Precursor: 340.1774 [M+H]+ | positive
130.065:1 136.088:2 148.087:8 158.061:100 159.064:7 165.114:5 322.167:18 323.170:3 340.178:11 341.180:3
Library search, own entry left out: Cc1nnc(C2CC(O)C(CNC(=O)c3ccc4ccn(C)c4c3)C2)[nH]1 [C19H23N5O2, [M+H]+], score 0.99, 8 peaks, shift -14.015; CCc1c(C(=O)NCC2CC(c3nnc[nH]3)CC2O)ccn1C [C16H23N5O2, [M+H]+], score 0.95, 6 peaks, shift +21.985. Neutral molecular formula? C18H21N5O2. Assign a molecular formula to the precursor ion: C18H22N5O2+. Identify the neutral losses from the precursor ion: H2O (water) to 322.167. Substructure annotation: amide, alcohol, benzene ring, indole. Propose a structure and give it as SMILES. Cn1ccc2c(C(=O)NCC3CC(c4nnc[nH]4)CC3O)cccc21. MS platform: Bruker timsTOF Pro 2. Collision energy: 20 eV. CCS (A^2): 183.6.
